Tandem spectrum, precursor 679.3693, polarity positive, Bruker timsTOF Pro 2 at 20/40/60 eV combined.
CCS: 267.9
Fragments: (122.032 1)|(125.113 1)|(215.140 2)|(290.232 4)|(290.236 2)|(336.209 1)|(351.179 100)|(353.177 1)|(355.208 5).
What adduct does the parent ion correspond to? [2M+Na]+. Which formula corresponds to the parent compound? C18H24N4O2. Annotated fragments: 351.179 C18H24N4NaO2+.
